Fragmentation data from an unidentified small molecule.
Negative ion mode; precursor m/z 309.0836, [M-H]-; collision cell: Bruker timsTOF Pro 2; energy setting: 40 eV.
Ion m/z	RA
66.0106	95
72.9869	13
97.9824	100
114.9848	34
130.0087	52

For [M-H]- the neutral molecule weighs 309.0836 + 1.0073 = 310.0909.
Accurate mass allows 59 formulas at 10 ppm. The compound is C13H15FN4O2S (+2.9 ppm, 8 rings plus double bonds).
Fragment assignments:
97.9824 C2N3S-, loss of C11H14FNO2
72.9869 CHN2S-, loss of C12H13FN2O2
Putative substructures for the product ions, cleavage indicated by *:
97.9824 *Nc1nnc(*)s1
ID: COc1nnc(NC(=O)NC(C)(C)c2cccc(F)c2)s1  FORMULA: C13H15FN4O2S
